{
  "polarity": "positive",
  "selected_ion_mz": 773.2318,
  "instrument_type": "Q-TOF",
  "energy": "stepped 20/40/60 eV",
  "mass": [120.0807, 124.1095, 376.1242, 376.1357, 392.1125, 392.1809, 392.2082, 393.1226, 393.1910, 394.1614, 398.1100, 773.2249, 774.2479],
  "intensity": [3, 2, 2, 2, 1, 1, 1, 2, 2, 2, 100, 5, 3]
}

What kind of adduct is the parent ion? [2M+Na]+. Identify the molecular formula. C19H16F3N3O2. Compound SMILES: O=C(Nc1ccc2[nH]c(C3CCCO3)nc2c1)c1ccccc1C(F)(F)F.
